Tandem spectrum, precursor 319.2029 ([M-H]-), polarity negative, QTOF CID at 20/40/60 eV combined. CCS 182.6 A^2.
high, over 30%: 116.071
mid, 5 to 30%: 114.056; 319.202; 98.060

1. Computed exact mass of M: 320.2100
2. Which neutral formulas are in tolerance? C18H28N2O3 (+0.6 ppm), C17H33ClO3 (-5.1 ppm), C18H31ClF2 (+6.1 ppm), C18H28F4 (-7.9 ppm), C14H24N8O (+9.0 ppm); 15 CHNOPSFCl formulas within 10 ppm
3. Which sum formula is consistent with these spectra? C18H28N2O3
4. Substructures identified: alcohol; urea; benzene ring; pyrrolidine
5. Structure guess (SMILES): CC(C)C(CNC(=O)N1CC(O)CC1CO)Cc1ccccc1
